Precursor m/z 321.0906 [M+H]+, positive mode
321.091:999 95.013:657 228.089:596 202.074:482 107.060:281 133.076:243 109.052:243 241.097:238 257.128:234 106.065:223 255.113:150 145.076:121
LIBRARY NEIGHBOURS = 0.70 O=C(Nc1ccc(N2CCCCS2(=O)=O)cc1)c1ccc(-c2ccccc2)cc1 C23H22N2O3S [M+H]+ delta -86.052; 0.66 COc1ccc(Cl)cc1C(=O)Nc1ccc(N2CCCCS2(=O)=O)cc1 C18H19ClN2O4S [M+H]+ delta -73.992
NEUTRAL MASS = 320.0831
FORMULA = C15H16N2O4S
SMILES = O=C(Nc1ccc(N2CCCCS2(=O)=O)cc1)c1ccco1
INSTRUMENT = Orbitrap ID-X, MSn scans merged into one pseudo-MS2
COLLISION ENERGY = merged NCE 20/30/40/60
